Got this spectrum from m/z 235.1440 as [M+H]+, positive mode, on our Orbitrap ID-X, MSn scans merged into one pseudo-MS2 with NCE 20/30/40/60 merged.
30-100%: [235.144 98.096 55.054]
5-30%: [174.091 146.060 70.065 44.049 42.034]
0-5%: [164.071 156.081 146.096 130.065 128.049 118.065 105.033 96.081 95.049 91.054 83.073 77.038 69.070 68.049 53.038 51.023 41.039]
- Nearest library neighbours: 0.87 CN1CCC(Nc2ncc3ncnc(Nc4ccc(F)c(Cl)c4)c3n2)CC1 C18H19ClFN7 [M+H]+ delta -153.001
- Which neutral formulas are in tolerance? C13H18N2O2 (-0.4 ppm), C8H19ClN6 (+3.2 ppm), C6H18N8S (-3.4 ppm)
- MolecularFormula: C13H18N2O2
- Neutral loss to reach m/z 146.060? C4H11NO
- Sum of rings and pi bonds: 6
- Best-matching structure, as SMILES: CN1CCC(Nc2ccccc2C(=O)O)CC1
- Exam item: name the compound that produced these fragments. 2-[(1-methylpiperidin-4-yl)amino]benzoic acid
